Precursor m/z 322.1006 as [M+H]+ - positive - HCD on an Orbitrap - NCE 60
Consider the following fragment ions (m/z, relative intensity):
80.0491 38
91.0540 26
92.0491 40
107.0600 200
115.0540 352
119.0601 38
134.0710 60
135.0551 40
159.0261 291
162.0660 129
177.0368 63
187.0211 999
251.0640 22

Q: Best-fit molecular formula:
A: C18H15N3OS
Q: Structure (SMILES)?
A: c1sccc1-c1ccc(C(=O)N2CCc3ncncc3C2)cc1
